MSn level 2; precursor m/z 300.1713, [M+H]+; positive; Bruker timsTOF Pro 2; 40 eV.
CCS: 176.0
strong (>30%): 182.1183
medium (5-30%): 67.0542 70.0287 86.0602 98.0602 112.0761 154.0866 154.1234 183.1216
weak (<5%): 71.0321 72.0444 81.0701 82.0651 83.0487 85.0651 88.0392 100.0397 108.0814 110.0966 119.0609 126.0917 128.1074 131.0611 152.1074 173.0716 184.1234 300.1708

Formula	C17H21N3O2
Groups	amide, benzene ring, morpholine, imidazole
Smiles	O=C(CCn1cnc2ccccc21)N1CCOC(C2CC2)C1
